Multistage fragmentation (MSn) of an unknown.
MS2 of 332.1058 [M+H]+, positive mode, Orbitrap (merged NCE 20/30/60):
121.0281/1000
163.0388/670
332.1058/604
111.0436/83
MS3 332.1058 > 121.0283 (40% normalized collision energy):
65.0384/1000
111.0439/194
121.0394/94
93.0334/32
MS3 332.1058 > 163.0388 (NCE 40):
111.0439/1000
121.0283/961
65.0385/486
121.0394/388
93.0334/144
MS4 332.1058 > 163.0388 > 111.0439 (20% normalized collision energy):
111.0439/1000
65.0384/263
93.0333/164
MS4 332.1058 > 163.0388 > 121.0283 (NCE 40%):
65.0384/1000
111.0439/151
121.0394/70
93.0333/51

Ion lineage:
C16H18N3O3S+ -(C9H13N3OS)-> C7H5O2+
C16H18N3O3S+ -(C7H11N3S)-> C9H7O3+ -(C3O)-> C6H7O2+
C16H18N3O3S+ -(C7H11N3S)-> C9H7O3+ -(C2H2O)-> C7H5O2+
Question: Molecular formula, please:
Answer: C16H17N3O3S
Question: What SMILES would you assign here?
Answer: CC(=O)Oc1cccc(C(=O)Nc2nnc(C3CCCC3)s2)c1
